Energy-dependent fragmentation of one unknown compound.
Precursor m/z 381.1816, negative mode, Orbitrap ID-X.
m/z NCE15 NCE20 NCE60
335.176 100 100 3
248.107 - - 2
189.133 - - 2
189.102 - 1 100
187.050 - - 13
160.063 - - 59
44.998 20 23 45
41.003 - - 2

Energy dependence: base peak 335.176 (C21H23N2O2-) at low CE -> 189.102 (C11H13N2O-) at high CE.
adduct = [M+HCOO]-
formula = C21H24N2O2
smiles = CCN1C(=O)CCc2cc(NC(=O)CCCc3ccccc3)ccc21
